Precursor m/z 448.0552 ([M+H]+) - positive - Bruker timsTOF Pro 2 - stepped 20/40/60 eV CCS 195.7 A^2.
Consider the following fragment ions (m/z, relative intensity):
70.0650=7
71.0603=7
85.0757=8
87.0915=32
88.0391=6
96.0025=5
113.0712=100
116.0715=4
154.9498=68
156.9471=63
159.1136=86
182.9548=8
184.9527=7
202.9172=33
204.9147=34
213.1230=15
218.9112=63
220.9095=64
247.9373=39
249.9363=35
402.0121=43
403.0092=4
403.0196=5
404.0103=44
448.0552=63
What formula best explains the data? C16H22BrN3O5S. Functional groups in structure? amide, sulfonamide, carbamate, benzene ring, piperazine, aryl bromide. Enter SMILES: CCOC(=O)N1CCN(C(=O)CCNS(=O)(=O)c2ccc(Br)cc2)CC1.
